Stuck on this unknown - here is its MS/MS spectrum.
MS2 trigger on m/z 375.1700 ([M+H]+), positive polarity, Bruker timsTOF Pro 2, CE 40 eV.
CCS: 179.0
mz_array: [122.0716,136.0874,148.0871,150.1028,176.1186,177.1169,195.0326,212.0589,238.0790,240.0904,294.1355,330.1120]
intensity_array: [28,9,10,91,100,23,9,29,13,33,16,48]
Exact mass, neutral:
374.1622
Fragment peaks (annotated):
330.1120 C16H17ClN5O+, 294.1355 C16H16N5O+, 240.0904 C11H15ClN3O+, 212.0589 C9H11ClN3O+, 176.1186 C10H14N3+, 150.1028 C8H12N3+, 148.0871 C8H10N3+, 122.0716 C6H8N3+
What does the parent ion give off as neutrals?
C2H7N (dimethylamine or ethylamine) to 330.1120
Suggest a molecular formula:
C18H23ClN6O
Annotated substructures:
amide; aniline nitrogen; pyridine; aryl chloride
Output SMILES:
C1CCN(c2ccc(C)nn2)CCN1c1ncc(C(=O)N(C)C)cc1Cl
Best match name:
5-chloro-N,N-dimethyl-6-[4-(6-methylpyridazin-3-yl)-1,4-diazepan-1-yl]pyridine-3-carboxamide
